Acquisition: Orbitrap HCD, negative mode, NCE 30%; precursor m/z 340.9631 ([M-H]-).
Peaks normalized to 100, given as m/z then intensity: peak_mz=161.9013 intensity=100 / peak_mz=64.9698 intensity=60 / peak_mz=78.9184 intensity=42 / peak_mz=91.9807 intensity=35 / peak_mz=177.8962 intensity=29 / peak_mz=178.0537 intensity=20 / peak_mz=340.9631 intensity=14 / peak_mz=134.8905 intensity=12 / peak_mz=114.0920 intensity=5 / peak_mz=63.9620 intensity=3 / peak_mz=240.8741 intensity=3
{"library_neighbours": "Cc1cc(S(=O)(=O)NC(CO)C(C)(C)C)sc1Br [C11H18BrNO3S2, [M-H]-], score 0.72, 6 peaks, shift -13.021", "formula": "C9H15BrN2O3S2", "fragments": "178.0537 C6H12NO3S-, 161.9013 C3HBrNS-, 91.9807 CH2NO2S-, 78.9184 Br-, 64.9698 HO2S-", "smiles": "CC(C)CC(O)CNS(=O)(=O)c1sncc1Br"}
